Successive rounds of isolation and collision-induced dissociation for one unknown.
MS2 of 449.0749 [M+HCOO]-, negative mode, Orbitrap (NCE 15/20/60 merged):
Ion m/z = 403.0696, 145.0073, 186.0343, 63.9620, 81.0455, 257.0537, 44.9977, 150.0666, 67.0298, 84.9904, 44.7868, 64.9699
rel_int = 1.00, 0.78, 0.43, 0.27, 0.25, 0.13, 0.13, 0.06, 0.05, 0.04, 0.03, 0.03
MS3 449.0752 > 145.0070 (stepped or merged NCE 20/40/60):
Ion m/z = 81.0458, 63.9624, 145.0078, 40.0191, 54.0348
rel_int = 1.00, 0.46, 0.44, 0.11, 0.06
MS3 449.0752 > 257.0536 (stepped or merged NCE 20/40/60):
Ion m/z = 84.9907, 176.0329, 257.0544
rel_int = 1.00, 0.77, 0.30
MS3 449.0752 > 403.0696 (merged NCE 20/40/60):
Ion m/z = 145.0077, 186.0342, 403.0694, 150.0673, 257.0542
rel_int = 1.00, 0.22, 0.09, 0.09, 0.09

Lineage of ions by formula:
C16H16F3N4O6S- -(CH2O2)-> C15H14F3N4O4S-
FORMULA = C15H15F3N4O4S
SMILES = Cn1cnc(S(=O)(=O)NC2CCN(c3cccc(OC(F)(F)F)c3)C2=O)c1
NAME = 1-methyl-N-{2-oxo-1-[3-(trifluoromethoxy)phenyl]pyrrolidin-3-yl}-1H-imidazole-4-sulfonamide
